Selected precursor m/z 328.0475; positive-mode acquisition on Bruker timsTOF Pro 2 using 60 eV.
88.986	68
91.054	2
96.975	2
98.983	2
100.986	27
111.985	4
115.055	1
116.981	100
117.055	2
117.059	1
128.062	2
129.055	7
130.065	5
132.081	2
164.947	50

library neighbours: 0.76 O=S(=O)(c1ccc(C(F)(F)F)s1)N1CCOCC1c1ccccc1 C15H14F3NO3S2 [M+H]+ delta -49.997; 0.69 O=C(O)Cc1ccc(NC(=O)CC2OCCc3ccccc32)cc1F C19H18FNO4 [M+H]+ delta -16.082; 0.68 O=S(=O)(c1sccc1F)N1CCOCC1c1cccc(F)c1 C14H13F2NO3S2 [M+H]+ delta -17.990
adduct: [M+H]+
formula: C14H14FNO3S2
fragments: 164.947 C4H2FO2S2+; 130.065 C9H8N+; 100.986 C4H2FS+
rdbe: 8
smiles: O=S(=O)(c1sccc1F)N1CCOCC1c1ccccc1
name: 4-[(3-fluorothiophen-2-yl)sulfonyl]-3-phenylmorpholine
